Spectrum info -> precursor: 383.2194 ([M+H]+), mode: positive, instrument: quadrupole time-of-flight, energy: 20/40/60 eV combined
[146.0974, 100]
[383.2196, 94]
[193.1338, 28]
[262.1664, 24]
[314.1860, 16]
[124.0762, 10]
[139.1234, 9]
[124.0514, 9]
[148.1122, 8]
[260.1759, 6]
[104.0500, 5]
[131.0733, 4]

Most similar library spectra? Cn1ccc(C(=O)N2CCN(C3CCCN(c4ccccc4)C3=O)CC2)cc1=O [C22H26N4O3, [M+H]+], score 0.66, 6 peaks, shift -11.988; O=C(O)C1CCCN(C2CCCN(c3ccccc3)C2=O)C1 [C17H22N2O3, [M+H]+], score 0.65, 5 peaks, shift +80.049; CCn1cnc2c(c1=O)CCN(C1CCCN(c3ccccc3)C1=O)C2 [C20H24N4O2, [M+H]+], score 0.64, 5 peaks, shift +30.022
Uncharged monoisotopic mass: 382.2117
MolecularFormula: C20H26N6O2
Which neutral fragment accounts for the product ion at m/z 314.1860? C2H3N3
Proposed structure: O=C(CCn1cncn1)N1CCN(C2CCCN(c3ccccc3)C2=O)CC1
